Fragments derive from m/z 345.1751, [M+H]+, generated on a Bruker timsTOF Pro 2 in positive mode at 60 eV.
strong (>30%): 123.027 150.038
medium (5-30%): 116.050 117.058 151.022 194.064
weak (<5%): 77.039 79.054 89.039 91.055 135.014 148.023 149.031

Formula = C18H24N4OS
Groups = amide; thioether; benzene ring
Smiles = Cc1nncn1CCNC(=O)c1cc(C)ccc1SC1CCCC1
